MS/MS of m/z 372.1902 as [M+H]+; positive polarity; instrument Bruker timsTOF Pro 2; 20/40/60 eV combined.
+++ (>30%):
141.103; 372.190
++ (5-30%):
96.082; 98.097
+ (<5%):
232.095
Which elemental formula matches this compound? C18H24F3N3O2
Write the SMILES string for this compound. O=C(NCC1CCCNC1)N1CCOC(c2ccc(C(F)(F)F)cc2)C1
Substance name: N-[(piperidin-3-yl)methyl]-2-[4-(trifluoromethyl)phenyl]morpholine-4-carboxamide
